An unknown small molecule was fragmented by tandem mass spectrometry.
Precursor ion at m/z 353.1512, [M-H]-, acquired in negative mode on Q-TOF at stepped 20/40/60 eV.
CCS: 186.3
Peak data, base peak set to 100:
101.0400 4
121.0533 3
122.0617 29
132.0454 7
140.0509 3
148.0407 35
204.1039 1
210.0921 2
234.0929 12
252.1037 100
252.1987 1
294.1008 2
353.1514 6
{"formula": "C20H22N2O4", "groups": "amide, phenol, carbamate, benzene ring", "smiles": "Cc1ccc(O)c(NC(=O)C(Cc2ccccc2)N2CCCOC2=O)c1"}
